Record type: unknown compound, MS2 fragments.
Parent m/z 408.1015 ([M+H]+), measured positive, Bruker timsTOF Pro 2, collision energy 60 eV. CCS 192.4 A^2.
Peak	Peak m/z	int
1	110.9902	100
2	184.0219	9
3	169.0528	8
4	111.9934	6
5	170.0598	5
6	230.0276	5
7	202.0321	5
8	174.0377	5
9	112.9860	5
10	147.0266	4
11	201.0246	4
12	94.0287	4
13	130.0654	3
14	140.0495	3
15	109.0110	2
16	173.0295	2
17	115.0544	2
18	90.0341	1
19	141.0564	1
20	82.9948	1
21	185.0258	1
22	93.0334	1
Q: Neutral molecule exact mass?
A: 407.0940
Q: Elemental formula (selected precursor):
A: C21H18N3O4S+
Q: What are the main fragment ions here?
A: 230.0276 C12H8NO2S+; 184.0219 C11H6NS+; 110.9902 C5H3OS+
Q: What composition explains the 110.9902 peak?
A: C5H3OS+
Q: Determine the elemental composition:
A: C21H17N3O4S
Q: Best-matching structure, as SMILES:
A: NC(=O)C1CN(C(=O)c2cccc(NC(=O)c3cccs3)c2)c2ccccc2O1
